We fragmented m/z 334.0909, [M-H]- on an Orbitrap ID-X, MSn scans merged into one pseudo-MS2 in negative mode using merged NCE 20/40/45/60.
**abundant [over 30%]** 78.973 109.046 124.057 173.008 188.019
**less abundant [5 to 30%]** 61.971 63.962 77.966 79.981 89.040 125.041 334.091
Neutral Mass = 335.0991
Precursor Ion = C17H17FNO3S-
Fragments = 188.019 C7H7FNO2S-; 173.008 C7H6FO2S-; 109.046 C7H6F-; 79.981 H2NO2S-; 78.973 HNO2S-
Formula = C17H18FNO3S
Rdbe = 9
Groups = alcohol; sulfonamide; benzene ring; aryl fluoride
Smiles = Cc1cc(F)ccc1S(=O)(=O)NCC1(O)Cc2ccccc2C1
